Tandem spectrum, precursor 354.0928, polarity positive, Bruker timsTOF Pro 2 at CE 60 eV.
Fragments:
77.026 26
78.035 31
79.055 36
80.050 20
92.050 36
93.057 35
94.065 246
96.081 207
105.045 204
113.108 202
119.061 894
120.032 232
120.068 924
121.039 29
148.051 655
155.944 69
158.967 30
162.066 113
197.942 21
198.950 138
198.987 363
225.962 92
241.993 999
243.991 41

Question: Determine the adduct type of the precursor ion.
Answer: [M+H]+
Question: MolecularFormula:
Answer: C14H20BrN5O
Question: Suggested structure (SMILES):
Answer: O=C(Nc1cc(N(C)C)c(Br)cn1)N1CC2CCC1CN2
